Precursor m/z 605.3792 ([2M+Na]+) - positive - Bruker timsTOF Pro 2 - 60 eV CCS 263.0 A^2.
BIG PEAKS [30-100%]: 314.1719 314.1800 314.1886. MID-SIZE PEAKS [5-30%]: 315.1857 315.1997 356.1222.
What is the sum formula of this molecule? C16H25N3O2.
